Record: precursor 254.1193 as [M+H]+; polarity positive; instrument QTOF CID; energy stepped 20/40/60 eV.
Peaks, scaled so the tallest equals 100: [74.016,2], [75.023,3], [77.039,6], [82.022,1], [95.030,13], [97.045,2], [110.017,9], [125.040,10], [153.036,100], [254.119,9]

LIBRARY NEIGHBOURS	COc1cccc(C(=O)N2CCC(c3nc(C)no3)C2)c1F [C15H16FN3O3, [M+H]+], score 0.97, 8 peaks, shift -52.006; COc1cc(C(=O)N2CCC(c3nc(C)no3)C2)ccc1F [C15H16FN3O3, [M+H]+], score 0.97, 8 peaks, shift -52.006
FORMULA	C13H16FNO3
FRAGMENTS	153.036 C8H6FO2+; 125.040 C7H6FO+; 110.017 C6H3FO+; 95.030 C6H4F+; 75.023 C6H3+
SMILES	COc1ccc(C(=O)NCC2CCCO2)cc1F
NAME	3-fluoro-4-methoxy-N-[(oxolan-2-yl)methyl]benzamide
